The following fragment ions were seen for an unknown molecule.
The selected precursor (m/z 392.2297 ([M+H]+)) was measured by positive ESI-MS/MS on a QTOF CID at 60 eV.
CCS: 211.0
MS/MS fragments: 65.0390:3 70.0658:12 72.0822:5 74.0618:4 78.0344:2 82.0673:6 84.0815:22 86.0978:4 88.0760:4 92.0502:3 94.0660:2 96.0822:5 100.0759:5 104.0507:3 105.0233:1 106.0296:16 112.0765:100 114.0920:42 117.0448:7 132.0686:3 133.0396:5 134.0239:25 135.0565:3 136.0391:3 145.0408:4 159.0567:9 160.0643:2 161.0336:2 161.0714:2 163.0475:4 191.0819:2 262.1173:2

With [M+H]+ as the ion type, we get M = 392.2297 - 1.0073 = 391.2224.
Mass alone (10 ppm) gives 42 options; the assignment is C19H29N5O4, error +1.2 ppm, RDBE 8.
Product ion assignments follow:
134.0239 C7H4NO2+, loss of C12H26N4O2
114.0920 C6H12NO+, loss of C13H18N4O3
112.0765 C6H10NO+, loss of C13H20N4O3
106.0296 C6H4NO+, loss of C13H26N4O3
84.0815 C5H10N+, loss of C14H20N4O4
Observed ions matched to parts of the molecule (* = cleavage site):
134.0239 *C(=O)c1cncc(C(*)=O)c1
The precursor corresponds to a C19H29N5O4 species with structure C1CN(C)CC(CNC(=O)c2cncc(C(=O)NCC3CN(C)CCO3)c2)O1.
